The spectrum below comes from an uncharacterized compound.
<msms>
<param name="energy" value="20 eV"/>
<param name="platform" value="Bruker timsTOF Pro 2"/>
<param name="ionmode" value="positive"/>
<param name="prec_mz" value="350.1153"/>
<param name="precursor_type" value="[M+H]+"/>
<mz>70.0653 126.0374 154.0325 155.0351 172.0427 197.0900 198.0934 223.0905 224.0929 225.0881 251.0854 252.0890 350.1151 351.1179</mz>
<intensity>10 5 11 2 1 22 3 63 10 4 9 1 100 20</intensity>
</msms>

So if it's [M+H]+, the molecule itself is 350.1153 - 1.0073 = 349.1080 Da.
Accurate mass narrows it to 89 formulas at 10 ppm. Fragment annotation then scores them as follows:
C13H17F2N3O6 -1.5 ppm, 88%
C14H18F3N3O2S +2.4 ppm, 88%
C12H15N9O2S +3.1 ppm, 88%
Both C14H18F3N3O2S and C13H17F2N3O6 account for the product ions equally. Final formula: C14H18F3N3O2S (+2.4 ppm, RDBE 6).
Fragment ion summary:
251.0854 C12H15N2O2S+, loss of C2H4F3N
223.0905 C11H15N2OS+, loss of C3H4F3NO
197.0900 C7H12F3N2O+, loss of C7H7NOS
154.0325 C7H8NOS+, loss of C7H11F3N2O
126.0374 C6H8NS+, loss of C8H11F3N2O2
70.0653 C4H8N+, loss of C10H11F3N2O2S; pyrrolinium (proline/pyrrolidine immonium)
Match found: C14H18F3N3O2S / CCc1nc(CC(=O)N2CCCC2C(=O)NCC(F)(F)F)cs1
